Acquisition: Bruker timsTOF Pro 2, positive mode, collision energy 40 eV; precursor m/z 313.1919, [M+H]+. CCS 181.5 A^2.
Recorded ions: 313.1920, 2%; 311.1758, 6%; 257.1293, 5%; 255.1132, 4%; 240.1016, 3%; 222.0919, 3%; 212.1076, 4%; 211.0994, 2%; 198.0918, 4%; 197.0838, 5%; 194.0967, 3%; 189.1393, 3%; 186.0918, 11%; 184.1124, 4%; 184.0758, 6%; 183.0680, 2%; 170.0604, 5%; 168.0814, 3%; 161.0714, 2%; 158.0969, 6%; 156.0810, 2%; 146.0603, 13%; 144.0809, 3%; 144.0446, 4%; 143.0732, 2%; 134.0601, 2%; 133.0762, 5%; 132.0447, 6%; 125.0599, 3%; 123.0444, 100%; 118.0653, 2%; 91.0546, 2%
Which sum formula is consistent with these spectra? C19H24N2O2
Structure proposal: Cc1coc(C)c1C(=O)Nc1cccc2c1CN(CC(C)C)C2
